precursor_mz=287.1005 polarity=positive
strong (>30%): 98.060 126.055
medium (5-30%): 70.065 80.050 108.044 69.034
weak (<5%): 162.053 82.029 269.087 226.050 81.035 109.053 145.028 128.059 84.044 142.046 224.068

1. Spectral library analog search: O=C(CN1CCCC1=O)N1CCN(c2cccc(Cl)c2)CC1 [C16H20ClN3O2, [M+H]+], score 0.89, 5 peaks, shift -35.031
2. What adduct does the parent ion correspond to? [M+H]+
3. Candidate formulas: C13H13F3N2O2 (+1.1 ppm), C11H10N8O2 (+1.9 ppm), C11H18F3O3P (-4.7 ppm); 38 CHNOPSFCl formulas within 10 ppm
4. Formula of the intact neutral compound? C13H13F3N2O2
5. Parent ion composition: C13H14F3N2O2+
6. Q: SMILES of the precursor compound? C(F)(F)(F)c1cccc(NC(=O)C2CCNC(=O)C2)c1
7. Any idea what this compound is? 2-oxo-N-[3-(trifluoromethyl)phenyl]piperidine-4-carboxamide
8. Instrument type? Bruker timsTOF Pro 2
9. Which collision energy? 40 eV
10. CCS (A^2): 168.8
